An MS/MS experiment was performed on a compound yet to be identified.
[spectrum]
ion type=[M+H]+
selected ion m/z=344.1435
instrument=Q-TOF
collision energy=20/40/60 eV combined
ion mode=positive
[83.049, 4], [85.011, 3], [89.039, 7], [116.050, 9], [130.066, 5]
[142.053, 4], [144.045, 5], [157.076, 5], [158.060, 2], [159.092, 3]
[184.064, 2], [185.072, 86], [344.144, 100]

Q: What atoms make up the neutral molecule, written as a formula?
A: C18H21N3O2S
Q: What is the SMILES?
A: Cc1cc(C(=O)N2CCSC3COCCC32)nn1-c1ccccc1
